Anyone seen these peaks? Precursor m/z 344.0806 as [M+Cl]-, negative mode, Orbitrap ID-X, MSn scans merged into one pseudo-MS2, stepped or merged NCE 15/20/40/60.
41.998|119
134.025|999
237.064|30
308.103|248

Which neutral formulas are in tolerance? C9H16F5N3O3 (+0.1 ppm), C17H15N3O3 (-0.5 ppm), C10H21ClN5O2P (-3.0 ppm); 20 CHNOPSFCl formulas within 5 ppm. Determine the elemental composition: C17H15N3O3. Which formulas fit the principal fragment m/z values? 308.103 C17H14N3O3-; 134.025 C7H4NO2-; 41.998 CNO-. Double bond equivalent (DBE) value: 12. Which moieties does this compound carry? amide; benzene ring. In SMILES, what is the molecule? O=C(CCn1c(=O)oc2ccccc21)NN=Cc1ccccc1.
